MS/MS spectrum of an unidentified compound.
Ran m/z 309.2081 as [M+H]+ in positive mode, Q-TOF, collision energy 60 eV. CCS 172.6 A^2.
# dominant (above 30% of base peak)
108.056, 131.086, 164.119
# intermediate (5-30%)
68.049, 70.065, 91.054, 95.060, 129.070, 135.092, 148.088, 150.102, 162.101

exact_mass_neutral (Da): 308.2001. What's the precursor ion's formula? C19H25N4+. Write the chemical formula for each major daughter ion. 164.119 C9H14N3+; 131.086 C10H11+; 129.070 C10H9+; 108.056 C5H6N3+; 95.060 C5H7N2+; 91.054 C7H7+; 70.065 C4H8N+; 68.049 C4H6N+. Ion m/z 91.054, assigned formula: C7H7+. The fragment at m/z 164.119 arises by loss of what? C10H11N. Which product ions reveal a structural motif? 91.054 = benzyl/tropylium, 70.065 = pyrrolinium (proline/pyrrolidine immonium). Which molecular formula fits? C19H24N4. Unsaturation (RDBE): 10. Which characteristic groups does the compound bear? secondary amine, aniline nitrogen, benzene ring, pyrrolidine, pyrimidine. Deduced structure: c12ccccc1CCCC2NCc1cnc(N2CCCC2)nc1.
